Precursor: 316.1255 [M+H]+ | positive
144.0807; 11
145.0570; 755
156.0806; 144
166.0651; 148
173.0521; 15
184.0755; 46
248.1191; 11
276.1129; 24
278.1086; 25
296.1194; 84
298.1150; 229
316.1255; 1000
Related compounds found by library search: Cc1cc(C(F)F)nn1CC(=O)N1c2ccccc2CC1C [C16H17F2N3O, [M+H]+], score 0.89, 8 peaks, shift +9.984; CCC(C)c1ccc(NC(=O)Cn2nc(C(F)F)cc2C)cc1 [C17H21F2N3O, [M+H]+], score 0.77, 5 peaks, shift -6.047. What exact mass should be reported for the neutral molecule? 315.1183. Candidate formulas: C10H23FN3O3PS (+0.1 ppm), C17H15F2N3O (-0.3 ppm), C12H27ClNO2PS (-2.0 ppm), C13H27Cl2NOS (-2.6 ppm); 22 CHNOPSFCl formulas within 5 ppm. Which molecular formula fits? C17H15F2N3O. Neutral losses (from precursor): H2O (water) to 298.1150. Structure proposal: Cc1cc(C(F)F)nn1CC(=O)Nc1cccc2ccccc12. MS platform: Orbitrap ID-X. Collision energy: NCE 20%.
